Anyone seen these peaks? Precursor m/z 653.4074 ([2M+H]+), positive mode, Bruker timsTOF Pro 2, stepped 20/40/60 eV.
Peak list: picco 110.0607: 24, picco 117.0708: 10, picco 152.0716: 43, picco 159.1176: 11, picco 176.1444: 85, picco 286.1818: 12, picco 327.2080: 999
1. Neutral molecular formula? C20H26N2O2
2. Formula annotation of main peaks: 327.2080 C20H27N2O2+, 176.1444 C12H18N+, 152.0716 C8H10NO2+
3. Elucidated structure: c1cccc(C2(C(C)C)CN(C(=O)CCc3c(C)noc3C)C2)c1
4. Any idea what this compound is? 3-(3,5-dimethyl-1,2-oxazol-4-yl)-1-[3-phenyl-3-(propan-2-yl)azetidin-1-yl]propan-1-one
